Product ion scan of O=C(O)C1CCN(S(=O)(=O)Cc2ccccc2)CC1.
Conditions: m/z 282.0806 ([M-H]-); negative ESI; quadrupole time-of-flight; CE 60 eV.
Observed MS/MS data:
strong (>30%): 63.963 [O2S-] 79.957 [O3S-] 128.073 [C6H10NO2-]
medium (5-30%): 91.979 [CH2NO2S-]
weak (<5%): 121.028
